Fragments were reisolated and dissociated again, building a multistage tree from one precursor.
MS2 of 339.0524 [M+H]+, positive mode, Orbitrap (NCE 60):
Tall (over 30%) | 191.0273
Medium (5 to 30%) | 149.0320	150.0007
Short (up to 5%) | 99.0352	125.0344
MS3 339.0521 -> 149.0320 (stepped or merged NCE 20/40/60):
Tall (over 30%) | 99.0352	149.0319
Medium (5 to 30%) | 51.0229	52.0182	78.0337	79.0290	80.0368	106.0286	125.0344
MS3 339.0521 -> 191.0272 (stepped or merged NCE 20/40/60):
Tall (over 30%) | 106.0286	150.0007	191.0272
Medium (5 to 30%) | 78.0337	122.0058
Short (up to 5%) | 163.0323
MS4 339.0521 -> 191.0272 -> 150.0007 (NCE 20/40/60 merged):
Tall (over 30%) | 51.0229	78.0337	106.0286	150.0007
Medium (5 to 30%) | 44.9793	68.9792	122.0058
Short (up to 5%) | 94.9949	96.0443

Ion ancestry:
C14H10F3N4OS+ -(C9H6N2OS)-> C5H4F3N2+
C14H10F3N4OS+ -(C5H3F3N2)-> C9H7N2OS+ -(C2H3N)-> C7H4NOS+
formula	C14H9F3N4OS
smiles	Cc1nc2cc(NC(=O)c3nccc(C(F)(F)F)n3)ccc2s1
